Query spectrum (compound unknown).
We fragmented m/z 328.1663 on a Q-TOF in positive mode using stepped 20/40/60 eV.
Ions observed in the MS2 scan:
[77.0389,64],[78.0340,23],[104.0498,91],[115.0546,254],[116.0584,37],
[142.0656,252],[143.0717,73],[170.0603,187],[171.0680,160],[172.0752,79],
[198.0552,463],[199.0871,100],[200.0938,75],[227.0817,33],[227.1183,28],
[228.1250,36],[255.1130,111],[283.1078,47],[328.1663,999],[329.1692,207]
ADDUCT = [M+H]+
FORMULA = C18H21N3O3
SMILES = CCNC(=O)CN(CC)C(=O)c1ccnc(Oc2ccccc2)c1
NAME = N-ethyl-2-[N-ethyl-1-(2-phenoxypyridin-4-yl)formamido]acetamide
